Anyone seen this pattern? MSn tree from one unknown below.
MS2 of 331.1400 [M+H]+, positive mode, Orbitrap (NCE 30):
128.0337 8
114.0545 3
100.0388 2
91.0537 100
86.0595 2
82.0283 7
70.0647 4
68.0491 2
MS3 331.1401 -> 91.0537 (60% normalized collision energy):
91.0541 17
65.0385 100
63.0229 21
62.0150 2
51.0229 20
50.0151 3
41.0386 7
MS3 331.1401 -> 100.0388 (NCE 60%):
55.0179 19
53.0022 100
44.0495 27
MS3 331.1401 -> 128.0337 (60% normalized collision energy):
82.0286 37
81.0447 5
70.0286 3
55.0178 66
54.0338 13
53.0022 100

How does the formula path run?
C16H19N4O4+ -(C9H12N4O4)-> C7H7+
Chemical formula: C16H18N4O4
Which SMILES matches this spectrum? O=C(O)Cn1cc(C(=O)N2CCC(OCc3ccccc3)C2)nn1
